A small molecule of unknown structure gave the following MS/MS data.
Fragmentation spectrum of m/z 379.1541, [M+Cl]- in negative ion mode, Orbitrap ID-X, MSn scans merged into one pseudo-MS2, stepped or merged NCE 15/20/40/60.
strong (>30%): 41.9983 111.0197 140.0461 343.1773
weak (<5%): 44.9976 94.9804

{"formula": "C18H24N4O3", "smiles": "CCc1ccc(C(NC(=O)N2CC3(C2)NC(=O)NC3=O)C(C)C)cc1"}
